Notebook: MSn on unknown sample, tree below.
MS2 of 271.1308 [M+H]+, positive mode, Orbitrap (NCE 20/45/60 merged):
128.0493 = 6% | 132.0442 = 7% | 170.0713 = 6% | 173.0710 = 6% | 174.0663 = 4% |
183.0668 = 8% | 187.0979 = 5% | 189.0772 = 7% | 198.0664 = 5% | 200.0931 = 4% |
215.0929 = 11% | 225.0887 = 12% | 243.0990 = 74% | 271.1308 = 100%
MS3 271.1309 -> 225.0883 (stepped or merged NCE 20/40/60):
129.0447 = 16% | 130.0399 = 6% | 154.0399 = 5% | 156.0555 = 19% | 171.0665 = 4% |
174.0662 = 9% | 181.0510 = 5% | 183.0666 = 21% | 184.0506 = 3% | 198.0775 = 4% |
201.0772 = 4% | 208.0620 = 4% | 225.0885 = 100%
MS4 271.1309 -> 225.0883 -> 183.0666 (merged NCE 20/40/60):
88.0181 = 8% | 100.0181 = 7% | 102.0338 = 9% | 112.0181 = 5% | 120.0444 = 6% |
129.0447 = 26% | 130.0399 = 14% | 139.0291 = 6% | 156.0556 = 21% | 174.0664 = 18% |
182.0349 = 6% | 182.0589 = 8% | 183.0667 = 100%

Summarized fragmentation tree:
C13H15N6O+ -(C2H6O)-> C11H9N6+ -(CH2N2)-> C10H7N4+
1. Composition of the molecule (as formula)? C13H14N6O
2. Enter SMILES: CCn1c(=O)c(-c2ccn[nH]2)cc2c(C)nc(N)nc21
3. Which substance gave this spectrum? voxtalisib
